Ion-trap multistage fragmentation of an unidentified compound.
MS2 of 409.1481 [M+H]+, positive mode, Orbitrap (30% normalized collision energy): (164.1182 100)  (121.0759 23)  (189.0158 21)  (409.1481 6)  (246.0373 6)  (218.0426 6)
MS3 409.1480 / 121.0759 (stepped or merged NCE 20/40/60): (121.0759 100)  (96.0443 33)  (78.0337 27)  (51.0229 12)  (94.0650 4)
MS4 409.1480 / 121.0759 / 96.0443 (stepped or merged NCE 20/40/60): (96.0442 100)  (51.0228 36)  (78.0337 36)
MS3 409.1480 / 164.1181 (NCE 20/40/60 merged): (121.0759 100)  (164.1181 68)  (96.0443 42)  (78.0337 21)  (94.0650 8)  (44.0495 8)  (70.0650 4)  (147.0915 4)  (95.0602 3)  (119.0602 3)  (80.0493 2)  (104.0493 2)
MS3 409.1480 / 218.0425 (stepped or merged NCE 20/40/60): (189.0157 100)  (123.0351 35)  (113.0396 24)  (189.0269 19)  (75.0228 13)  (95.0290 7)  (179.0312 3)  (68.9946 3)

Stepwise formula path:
C19H20F3N4O3+, minus C12H11F3N2O3 gives C7H9N2+
C19H20F3N4O3+, minus C10H6F3NO3 gives C9H14N3+
C19H20F3N4O3+, minus C10H13N3O gives C9H7F3NO2+
Candidate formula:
C19H19F3N4O3
Top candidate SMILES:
O=C(NCC(=O)N1CCN(c2ccccn2)CC1)c1ccc(OC(F)(F)F)cc1
Best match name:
N-{2-OXO-2-[4-(PYRIDIN-2-YL)PIPERAZIN-1-YL]ETHYL}-4-(TRIFLUOROMETHOXY)BENZAMIDE
